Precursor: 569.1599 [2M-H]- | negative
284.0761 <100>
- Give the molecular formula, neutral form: C11H10F3N5O
- Formula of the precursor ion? C22H19F6N10O2-
- Instrument: Bruker timsTOF Pro 2
- Collision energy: 20 eV
- Collision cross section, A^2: 217.4
